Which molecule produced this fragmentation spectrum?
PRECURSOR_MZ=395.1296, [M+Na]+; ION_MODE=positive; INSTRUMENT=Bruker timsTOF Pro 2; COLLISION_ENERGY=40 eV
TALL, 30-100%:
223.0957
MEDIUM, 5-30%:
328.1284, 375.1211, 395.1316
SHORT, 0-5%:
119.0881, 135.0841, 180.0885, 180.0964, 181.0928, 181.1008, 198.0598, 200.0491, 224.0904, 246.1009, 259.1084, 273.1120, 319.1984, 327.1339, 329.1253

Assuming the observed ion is [M+Na]+, M is 395.1296 - 22.9892 = 372.1404 Da.
Accurate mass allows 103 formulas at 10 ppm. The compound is C19H18F2N4O2 (+1.6 ppm, 12 rings plus double bonds).
My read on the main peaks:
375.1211 C19H17FN4NaO2+, loss of hydrogen fluoride (FH)
223.0957 C11H12N4Na+, loss of C8H6F2O2
Pieces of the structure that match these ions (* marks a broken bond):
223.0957 *N1CCC(c2nnc3ccccn23)CC1
What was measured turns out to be O=C(c1cccc(OC(F)F)c1)N1CCC(c2nnc3ccccn23)CC1, i.e. C19H18F2N4O2.
